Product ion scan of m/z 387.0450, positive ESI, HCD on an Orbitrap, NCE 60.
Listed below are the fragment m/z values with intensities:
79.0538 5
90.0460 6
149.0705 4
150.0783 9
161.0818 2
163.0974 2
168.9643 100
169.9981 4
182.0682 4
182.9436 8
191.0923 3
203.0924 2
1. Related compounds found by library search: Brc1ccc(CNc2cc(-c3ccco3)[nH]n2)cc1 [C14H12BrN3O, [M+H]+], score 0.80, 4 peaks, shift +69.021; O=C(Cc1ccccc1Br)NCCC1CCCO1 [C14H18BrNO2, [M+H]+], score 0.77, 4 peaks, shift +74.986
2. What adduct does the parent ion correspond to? [M+H]+
3. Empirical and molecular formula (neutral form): C17H15BrN4O2
4. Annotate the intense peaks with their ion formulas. 182.9436 C7H4BrO+, 168.9643 C7H6Br+, 90.0460 C7H6+, 79.0538 C6H7+
5. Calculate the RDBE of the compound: 12
6. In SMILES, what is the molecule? O=C(Cn1c2c(c(=O)n3ncnc13)CCCC2)c1ccc(Br)cc1
